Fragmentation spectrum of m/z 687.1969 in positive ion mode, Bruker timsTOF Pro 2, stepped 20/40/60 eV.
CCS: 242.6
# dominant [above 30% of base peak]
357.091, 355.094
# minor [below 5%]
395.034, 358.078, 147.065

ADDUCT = [2M+Na]+
FORMULA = C16H17ClN4O2
PRECURSOR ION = C32H34Cl2N8NaO4+
